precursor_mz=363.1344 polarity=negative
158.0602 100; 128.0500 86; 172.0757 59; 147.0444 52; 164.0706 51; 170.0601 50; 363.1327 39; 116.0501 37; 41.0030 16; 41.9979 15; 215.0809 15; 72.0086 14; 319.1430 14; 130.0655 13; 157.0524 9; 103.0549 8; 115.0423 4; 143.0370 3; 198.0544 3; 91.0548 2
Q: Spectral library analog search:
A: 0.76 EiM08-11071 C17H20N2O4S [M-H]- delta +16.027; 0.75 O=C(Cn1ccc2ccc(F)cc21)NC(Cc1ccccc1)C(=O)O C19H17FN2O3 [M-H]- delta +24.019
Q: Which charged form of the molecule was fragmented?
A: [M-H]-
Q: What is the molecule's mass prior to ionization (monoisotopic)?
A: 364.1423
Q: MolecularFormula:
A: C21H20N2O4
Q: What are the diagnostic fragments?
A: 41.9979 = cyanate
Q: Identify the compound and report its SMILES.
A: CC(=O)c1cn(CC(=O)NC(Cc2ccccc2)C(=O)O)c2ccccc12
Q: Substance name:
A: EiM08-11072
Q: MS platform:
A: Orbitrap ID-X, MSn scans merged into one pseudo-MS2
Q: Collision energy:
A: stepped or merged NCE 20/30/40/60
